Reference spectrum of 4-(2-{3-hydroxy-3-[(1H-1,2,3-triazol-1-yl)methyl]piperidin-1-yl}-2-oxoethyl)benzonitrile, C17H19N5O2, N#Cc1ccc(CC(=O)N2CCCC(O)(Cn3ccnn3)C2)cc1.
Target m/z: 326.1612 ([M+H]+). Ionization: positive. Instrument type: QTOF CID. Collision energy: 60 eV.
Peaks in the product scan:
116.050 970
114.092 54
96.081 999
94.066 48
89.039 341
85.065 51
84.081 40
81.058 211
80.050 203
79.055 69
77.039 81
70.041 22
